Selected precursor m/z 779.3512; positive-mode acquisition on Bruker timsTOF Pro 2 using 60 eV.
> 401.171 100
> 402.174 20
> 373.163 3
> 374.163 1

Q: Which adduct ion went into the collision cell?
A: [2M+Na]+
Q: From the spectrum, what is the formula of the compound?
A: C20H22N6O2
